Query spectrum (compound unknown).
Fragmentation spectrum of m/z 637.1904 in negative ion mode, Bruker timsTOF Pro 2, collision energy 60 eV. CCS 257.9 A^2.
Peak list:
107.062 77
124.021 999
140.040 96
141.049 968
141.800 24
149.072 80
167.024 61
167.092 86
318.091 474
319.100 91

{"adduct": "[2M-H]-", "formula": "C15H17N3O3S", "smiles": "CCc1nc(CNC(=O)NCc2ccc(C(=O)O)cc2)cs1"}
